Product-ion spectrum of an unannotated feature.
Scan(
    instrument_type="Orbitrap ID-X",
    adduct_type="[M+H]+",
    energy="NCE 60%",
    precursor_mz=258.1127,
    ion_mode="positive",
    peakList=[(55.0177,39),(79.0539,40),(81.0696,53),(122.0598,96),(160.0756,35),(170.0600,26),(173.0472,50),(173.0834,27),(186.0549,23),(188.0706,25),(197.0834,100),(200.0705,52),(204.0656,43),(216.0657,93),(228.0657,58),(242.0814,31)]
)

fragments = 228.0657 C13H10NO3+; 216.0657 C12H10NO3+; 197.0834 C13H11NO+
formula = C15H15NO3
class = Organoheterocyclic compounds > Quinolines and derivatives > Quinolones and derivatives
smiles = COc1ccc2[nH]c(=O)c3c(c2c1)OC(C)(C)C=C3
name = Haplamine
reported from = Haplophyllum acutifolium, Haplophyllum villosum, Haplophyllum bucharicum
